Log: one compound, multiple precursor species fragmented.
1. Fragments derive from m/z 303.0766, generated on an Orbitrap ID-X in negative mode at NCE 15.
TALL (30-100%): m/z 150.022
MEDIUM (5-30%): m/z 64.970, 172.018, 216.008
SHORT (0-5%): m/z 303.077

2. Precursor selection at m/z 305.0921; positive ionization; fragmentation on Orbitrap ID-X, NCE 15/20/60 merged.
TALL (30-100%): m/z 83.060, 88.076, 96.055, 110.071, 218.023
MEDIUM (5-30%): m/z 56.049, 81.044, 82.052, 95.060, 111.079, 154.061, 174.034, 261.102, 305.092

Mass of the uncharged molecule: 304.0839 from 303.0766 as [M-H]-; 304.0848 from 305.0921 as [M+H]+.
Formula: C10H16N4O5S
Fragments: from the [M-H]- precursor, 216.008 C6H6N3O4S-; 172.018 C5H6N3O2S-; 150.022 C4H8NO3S-; 64.970 HO2S-
Smiles: Cn1nccc1C(NS(=O)(=O)N1CCOCC1)C(=O)O
